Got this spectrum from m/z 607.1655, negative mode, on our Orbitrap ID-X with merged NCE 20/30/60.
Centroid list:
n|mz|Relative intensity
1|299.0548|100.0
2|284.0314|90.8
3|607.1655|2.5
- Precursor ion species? [M-H]-
- Which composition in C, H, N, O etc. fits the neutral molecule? C28H32O15
- Identify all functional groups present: phenol, alcohol, methoxy, glycoside, benzene ring
- What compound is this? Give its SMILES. COc1ccc(-c2cc(=O)c3c(O)cc(OC4OC(COC5OC(C)C(O)C(O)C5O)C(O)C(O)C4O)cc3o2)cc1O
- Any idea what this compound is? diosmin
